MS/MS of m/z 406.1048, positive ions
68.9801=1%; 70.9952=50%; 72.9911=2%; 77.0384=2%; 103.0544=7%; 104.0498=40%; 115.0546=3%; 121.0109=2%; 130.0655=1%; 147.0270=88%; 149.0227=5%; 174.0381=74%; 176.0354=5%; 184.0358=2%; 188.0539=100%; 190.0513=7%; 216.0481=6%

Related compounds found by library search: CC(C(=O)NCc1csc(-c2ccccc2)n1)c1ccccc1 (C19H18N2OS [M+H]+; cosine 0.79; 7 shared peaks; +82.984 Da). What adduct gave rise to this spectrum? [M+H]+. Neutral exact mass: 405.0970. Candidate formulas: C22H19N3OS2 (+1.4 ppm), C12H22F6NO3PS (+3.2 ppm), C20H10F3N7 (+6.3 ppm), C11H16ClF4N7O3 (+8.9 ppm); 182 CHNOPSFCl formulas within 10 ppm. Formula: C22H19N3OS2. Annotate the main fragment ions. 216.0481 C12H10NOS+; 188.0539 C11H10NS+; 174.0381 C10H8NS+; 104.0498 C7H6N+; 103.0544 C8H7+. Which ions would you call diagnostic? 77.0384 = phenyl. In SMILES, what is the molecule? C(C(=O)NCc1csc(-c2ccccc2)n1)c1ccc(-c2csc(C)n2)cc1. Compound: 2-[4-(2-methyl-1,3-thiazol-4-yl)phenyl]-N-[(2-phenyl-1,3-thiazol-4-yl)methyl]acetamide. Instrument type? Bruker timsTOF Pro 2. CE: 60 eV. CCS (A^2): 201.8.
